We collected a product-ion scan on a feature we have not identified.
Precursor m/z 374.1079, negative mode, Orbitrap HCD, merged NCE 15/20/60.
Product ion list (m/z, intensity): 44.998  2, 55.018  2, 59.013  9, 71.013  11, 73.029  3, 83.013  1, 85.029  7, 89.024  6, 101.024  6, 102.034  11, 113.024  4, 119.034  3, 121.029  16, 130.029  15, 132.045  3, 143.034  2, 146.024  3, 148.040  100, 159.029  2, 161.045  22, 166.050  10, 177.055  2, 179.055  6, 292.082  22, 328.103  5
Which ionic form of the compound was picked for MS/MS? [M+HCOO]-
Monoisotopic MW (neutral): 329.1111
Formula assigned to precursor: C15H20NO10-
Give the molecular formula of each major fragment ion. 292.082 C14H14NO6-, 161.045 C6H9O5-, 148.040 C8H6NO2-, 130.029 C8H4NO-, 121.029 C7H5O2-
Give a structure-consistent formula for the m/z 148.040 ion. C8H6NO2-
Interpret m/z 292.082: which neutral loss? CH6O4
Key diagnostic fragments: 59.013 = acetate or sugar cross-ring ion
Neutral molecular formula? C14H19NO8
DBE: 6
Likely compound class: Organic oxygen compounds / Organooxygen compounds
Which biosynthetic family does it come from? Amino acids and Peptides; Amino acid glycosides; Cyanogenic glycosides
Please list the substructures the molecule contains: alcohol, nitrile, glycoside
SMILES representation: N#CC=C1C=CC(O)C(O)C1OC1OC(CO)C(O)C(O)C1O
Molecule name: Lithospermoside
Has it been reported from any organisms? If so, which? Semiaquilegia adoxoides, Purshia mexicana, Tylosema fassoglense and others
